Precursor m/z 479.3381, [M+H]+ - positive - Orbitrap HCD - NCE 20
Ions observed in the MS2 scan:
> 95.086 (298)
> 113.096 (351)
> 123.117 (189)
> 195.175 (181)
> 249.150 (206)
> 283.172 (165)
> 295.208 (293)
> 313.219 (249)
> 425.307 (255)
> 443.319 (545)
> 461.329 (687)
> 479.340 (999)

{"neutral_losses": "H2O (water) to 461.329; H4O2 (two waters) to 443.319", "formula": "C28H46O6", "smiles": "C(C)(CC(O)C(C)(O)C1CCC2(O)C3=CC(=O)C4CC(O)C(O)CC4(C)C3CCC12C)C(C)C"}
